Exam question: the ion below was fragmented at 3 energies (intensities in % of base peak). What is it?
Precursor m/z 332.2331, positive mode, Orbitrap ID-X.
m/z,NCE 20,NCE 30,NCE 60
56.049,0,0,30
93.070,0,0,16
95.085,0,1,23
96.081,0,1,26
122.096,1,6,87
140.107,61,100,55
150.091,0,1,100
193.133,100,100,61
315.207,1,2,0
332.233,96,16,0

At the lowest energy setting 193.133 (C11H17N2O+) is the base peak; at the highest, 150.091 (C9H12NO+) is.
Question: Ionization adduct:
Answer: [M+H]+
Question: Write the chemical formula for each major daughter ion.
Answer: 193.133 C11H17N2O+, 150.091 C9H12NO+, 140.107 C8H14NO+, 122.096 C8H12N+, 96.081 C6H10N+, 95.085 C7H11+, 93.070 C7H9+, 56.049 C3H6N+
Question: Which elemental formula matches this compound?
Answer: C19H29N3O2
Question: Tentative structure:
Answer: COc1cccc(N2CCN(C(=O)CCC3CCNCC3)CC2)c1
